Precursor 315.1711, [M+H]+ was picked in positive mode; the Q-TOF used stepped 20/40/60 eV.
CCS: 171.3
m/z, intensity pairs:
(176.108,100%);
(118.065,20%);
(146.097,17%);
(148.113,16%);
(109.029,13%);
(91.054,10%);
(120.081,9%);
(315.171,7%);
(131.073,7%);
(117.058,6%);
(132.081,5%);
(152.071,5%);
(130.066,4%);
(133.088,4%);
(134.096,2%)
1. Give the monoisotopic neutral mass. 314.1630
2. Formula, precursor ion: C18H23N2O3+
3. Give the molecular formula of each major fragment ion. 176.108 C11H14NO+, 148.113 C10H14N+, 146.097 C10H12N+, 118.065 C8H8N+, 109.029 C6H5O2+
4. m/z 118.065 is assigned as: C8H8N+
5. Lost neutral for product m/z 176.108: C7H9NO2
6. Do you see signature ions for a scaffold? 91.054 = benzyl/tropylium
7. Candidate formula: C18H22N2O3
8. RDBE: 9
9. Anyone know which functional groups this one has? amide; aniline nitrogen; benzene ring; morpholine; furan
10. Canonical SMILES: Cc1ccc(C(=O)N(C)Cc2ccccc2N2CCOCC2)o1
